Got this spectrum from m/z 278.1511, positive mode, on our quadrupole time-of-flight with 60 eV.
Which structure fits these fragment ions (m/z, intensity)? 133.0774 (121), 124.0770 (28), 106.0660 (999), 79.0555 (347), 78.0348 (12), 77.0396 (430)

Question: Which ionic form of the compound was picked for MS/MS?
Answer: [M+H]+
Question: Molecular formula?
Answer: C14H19N3O3
Question: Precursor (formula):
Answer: C14H20N3O3+
Question: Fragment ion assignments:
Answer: 133.0774 C8H9N2+, 106.0660 C7H8N+, 77.0396 C6H5+
Question: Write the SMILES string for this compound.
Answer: O=C(c1ncc(C)cc1C)N1CCOCC1CC(N)=O
